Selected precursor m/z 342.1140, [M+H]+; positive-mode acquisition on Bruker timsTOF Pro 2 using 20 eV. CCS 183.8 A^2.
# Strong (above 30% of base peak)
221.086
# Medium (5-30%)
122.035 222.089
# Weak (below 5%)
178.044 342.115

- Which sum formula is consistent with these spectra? C15H15N7OS
- Please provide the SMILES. O=C(Nc1ccncn1)N1CCN(c2ncnc3sccc23)CC1
